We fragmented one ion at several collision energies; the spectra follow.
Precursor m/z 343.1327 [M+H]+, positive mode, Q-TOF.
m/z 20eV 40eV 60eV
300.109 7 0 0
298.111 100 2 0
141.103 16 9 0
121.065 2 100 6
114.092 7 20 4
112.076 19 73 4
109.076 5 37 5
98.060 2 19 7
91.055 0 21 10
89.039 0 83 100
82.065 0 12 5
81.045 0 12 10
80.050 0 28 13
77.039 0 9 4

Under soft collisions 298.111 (C14H20NO4S+) leads; under hard collisions 89.039 (C7H5+) leads.
- Key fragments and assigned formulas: 298.111 C14H20NO4S+; 141.103 C7H13N2O+; 121.065 C8H9O+; 114.092 C6H12NO+; 112.076 C6H10NO+; 109.076 C6H9N2+; 98.060 C5H8NO+; 91.055 C7H7+
- Predicted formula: C15H22N2O5S
- Annotation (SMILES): COCc1cccc(S(=O)(=O)N2CCCC2(COC)C(N)=O)c1
- Common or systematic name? 2-(methoxymethyl)-1-[3-(methoxymethyl)benzenesulfonyl]pyrrolidine-2-carboxamide
